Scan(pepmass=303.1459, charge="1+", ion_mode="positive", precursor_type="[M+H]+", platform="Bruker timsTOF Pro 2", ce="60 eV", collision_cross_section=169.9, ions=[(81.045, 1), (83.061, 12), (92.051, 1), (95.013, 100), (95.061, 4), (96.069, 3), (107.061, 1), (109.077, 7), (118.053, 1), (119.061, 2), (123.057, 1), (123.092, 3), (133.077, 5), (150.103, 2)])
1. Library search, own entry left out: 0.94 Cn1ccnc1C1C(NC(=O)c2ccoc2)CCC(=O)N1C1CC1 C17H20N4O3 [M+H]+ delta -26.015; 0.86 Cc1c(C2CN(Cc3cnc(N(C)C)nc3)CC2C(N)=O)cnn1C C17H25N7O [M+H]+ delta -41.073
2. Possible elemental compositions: C8H24ClN6O2P (-0.2 ppm), C15H18N4O3 (+2.4 ppm), C15H26O2S2 (+4.0 ppm), C15H21ClF2N2 (+8.2 ppm), C8H23FN6OS2 (+9.1 ppm); 32 CHNOPSFCl formulas within 10 ppm
3. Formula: C15H18N4O3
4. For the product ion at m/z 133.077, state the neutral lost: C7H10N2O3
5. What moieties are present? amide, lactam, furan, imidazole
6. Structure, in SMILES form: CN1C(=O)CCC(NC(=O)c2ccoc2)C1c1nccn1C
